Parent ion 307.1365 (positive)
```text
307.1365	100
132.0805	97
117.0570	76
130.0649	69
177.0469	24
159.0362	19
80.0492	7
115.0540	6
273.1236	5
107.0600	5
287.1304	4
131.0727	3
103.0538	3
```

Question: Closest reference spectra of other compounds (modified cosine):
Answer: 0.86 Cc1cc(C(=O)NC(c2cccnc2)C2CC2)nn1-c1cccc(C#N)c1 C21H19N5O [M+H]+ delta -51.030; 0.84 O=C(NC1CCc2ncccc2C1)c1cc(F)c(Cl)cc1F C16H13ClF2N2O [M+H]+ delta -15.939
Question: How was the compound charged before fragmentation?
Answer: [M+H]+
Question: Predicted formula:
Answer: C15H16F2N4O
Question: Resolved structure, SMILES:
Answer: Cn1nc(C(=O)NC(c2cccnc2)C2CC2)cc1C(F)F
Question: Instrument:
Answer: Orbitrap ID-X
Question: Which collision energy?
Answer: merged NCE 20/30/60
